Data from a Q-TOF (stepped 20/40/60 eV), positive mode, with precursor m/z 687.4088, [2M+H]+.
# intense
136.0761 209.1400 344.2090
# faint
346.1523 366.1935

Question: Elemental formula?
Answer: C18H25N5O2
Question: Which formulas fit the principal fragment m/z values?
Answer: 344.2090 C18H26N5O2+; 209.1400 C10H17N4O+; 136.0761 C8H10NO+
Question: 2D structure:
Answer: Cc1c(C2CN(C(=O)c3cc[nH]c3C(C)C)CC2C(N)=O)cnn1C
